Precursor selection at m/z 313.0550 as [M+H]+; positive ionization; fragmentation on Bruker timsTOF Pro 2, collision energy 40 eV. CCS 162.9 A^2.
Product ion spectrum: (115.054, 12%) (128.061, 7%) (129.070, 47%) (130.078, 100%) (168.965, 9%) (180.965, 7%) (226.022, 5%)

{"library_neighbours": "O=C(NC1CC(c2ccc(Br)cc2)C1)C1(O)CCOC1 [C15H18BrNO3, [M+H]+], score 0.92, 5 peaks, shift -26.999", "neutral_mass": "312.0473", "formula": "C13H17BrN2O2", "smiles": "c1(C2(CNC(=O)C(N)CO)CC2)ccccc1Br"}
